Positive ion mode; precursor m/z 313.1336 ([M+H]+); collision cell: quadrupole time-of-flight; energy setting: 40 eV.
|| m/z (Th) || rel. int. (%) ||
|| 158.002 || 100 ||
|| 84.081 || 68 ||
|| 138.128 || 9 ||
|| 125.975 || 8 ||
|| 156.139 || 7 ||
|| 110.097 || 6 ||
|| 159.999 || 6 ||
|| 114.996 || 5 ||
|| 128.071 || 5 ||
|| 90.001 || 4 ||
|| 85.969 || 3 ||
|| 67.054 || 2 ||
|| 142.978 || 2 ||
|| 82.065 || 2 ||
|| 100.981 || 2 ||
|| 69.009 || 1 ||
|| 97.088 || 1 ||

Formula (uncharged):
C13H20N4O3S
What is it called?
4-cyclobutoxy-N-(5-methoxy-1,3,4-thiadiazol-2-yl)piperidine-1-carboxamide
Which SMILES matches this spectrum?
COc1nnc(NC(=O)N2CCC(OC3CCC3)CC2)s1
